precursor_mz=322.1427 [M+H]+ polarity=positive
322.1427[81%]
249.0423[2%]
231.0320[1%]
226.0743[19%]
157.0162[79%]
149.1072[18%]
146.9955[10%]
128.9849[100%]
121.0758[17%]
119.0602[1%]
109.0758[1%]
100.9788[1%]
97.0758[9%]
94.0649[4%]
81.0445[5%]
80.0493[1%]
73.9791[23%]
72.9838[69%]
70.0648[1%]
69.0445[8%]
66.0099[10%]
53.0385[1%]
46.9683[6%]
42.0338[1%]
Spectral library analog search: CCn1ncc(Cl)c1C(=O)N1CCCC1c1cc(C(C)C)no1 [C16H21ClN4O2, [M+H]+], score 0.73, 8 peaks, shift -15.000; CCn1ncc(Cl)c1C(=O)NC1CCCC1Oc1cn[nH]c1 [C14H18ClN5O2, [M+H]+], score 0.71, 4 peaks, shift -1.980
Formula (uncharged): C15H20ClN5O
Molecular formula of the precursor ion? C15H21ClN5O+
Any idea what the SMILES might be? CCn1nccc1C1CCCN1C(=O)c1c(Cl)cnn1CC
Structure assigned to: 5-[1-(4-CHLORO-1-ETHYL-1H-PYRAZOLE-5-CARBONYL)PYRROLIDIN-2-YL]-1-ETHYL-1H-PYRAZOLE
Instrument: Orbitrap ID-X, MSn scans merged into one pseudo-MS2
Which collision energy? NCE 20/40/45/60 merged
